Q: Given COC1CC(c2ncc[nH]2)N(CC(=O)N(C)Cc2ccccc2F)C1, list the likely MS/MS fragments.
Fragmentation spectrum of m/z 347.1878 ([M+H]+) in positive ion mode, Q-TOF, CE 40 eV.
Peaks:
80.0496 (8) "C5H6N+"
95.0604 (2) "C5H7N2+"
109.0451 (100) "C7H6F+"
112.0759 (4) "C6H10NO+"
119.0606 (3) "C7H7N2+"
148.0875 (4)
151.0870 (6) "C8H11N2O+"
180.1133 (4) "C9H14N3O+"
188.0877 (33)
247.1247 (28) "C14H16FN2O+"
279.1511 (15) "C15H20FN2O2+"
Collision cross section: 179.3
